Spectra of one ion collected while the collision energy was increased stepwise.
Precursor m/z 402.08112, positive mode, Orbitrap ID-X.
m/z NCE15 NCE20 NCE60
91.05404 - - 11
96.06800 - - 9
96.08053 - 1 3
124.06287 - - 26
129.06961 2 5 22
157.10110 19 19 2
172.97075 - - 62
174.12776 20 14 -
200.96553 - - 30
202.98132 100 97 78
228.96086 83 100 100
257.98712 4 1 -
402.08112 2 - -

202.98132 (C6H8BrN2O+) rules the low-energy spectrum, and 228.96086 (C7H6BrN2O2+) rules the high-energy one.
ADDUCT	[M+H]+
FORMULA	C19H20BrN3O2
SMILES	Cn1cc(Br)cc(NC(=O)N2CC3(CCC3)C2c2ccccc2)c1=O
